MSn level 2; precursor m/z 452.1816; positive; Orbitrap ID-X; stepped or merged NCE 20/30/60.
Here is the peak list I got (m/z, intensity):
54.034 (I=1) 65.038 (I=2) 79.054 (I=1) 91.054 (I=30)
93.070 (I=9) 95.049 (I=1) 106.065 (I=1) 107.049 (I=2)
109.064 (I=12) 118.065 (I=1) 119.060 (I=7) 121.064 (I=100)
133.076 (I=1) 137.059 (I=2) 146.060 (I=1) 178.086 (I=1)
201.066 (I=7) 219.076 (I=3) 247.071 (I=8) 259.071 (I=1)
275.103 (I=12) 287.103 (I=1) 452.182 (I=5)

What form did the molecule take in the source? [M+H]+. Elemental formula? C24H25N3O6. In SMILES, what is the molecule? CCOC(=O)c1nn(-c2ccc(C)cc2)c(=O)cc1OCC(=O)NCc1ccccc1OC.
